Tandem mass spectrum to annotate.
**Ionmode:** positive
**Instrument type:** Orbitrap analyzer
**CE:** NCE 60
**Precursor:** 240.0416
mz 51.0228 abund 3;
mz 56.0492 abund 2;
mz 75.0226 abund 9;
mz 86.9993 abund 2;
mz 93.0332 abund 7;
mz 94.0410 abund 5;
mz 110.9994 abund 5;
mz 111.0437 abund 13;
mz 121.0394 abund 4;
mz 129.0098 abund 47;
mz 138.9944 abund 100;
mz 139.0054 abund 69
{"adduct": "[M+H]+", "formula": "C11H10ClNO3", "smiles": "O=C(NC1(C(=O)O)CC1)c1ccccc1Cl"}
